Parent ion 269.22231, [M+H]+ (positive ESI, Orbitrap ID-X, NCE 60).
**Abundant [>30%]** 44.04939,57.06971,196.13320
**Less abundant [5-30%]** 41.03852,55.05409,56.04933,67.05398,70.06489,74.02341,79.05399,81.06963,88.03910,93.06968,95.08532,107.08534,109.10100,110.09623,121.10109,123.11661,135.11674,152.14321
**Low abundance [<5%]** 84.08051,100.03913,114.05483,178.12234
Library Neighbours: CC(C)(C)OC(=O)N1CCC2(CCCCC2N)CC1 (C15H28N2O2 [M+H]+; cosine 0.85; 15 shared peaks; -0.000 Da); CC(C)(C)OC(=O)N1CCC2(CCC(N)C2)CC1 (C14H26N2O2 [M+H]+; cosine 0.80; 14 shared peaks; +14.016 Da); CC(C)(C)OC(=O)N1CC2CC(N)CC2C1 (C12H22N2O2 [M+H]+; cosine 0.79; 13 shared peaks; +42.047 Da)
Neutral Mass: 268.2151
Candidate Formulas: C15H28N2O2 (-0.2 ppm)
Formula: C15H28N2O2
Fragments: 196.13320 C11H18NO2+; 57.06971 C4H9+; 44.04939 C2H6N+
Rdbe: 3
Smiles: C1CC2(CCC1N)CCN(C(=O)OC(C)(C)C)CC2
